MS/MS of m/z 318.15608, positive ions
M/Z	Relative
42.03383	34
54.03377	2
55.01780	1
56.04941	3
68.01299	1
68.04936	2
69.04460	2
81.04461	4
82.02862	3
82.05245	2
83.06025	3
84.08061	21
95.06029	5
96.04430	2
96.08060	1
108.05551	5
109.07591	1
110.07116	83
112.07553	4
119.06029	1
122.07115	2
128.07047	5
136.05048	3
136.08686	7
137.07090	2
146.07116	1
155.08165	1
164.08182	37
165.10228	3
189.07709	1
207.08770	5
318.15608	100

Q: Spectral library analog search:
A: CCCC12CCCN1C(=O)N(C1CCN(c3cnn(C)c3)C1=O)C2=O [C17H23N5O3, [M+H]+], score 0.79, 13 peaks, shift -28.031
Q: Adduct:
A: [M+H]+
Q: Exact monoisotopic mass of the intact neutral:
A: 317.1488
Q: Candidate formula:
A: C15H19N5O3
Q: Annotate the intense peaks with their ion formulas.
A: 164.08182 C8H10N3O+; 110.07116 C5H8N3+; 42.03383 C2H4N+
Q: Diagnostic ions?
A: 84.08061 = tetrahydropyridinium (piperidine type)
Q: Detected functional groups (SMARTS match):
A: lactam, imide, urea, piperidine, pyrazole
Q: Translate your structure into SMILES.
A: Cn1cc(N2CCC(N3C(=O)C4CCCCN4C3=O)C2=O)cn1
Q: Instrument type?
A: Orbitrap ID-X, MSn scans merged into one pseudo-MS2
Q: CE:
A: stepped or merged NCE 20/40/45/60
